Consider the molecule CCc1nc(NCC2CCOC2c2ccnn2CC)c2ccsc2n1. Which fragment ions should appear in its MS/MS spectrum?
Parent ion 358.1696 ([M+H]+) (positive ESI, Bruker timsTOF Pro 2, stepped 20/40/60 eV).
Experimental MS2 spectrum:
110.0062 110
121.0764 33 C7H9N2+
135.0016 35 C6H3N2S+
137.0172 102 C6H5N2S+
137.1078 25 C8H13N2+
163.0330 134 C8H7N2S+
165.0431 34
167.1185 432 C9H15N2O+
179.1187 77 C10H15N2O+
180.0593 27 C8H10N3S+
192.0597 999 C9H10N3S+
194.0559 56
358.1706 406 C18H24N5OS+
